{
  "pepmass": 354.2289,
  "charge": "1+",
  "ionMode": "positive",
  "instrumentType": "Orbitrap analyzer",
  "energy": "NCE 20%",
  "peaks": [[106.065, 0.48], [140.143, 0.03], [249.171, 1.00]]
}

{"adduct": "[M+H]+", "formula": "C20H27N5O", "precursor_ion": "C20H28N5O+", "smiles": "CC1CCN(C(=O)Nc2ccn(CCc3ccncc3)n2)CC12CCC2"}
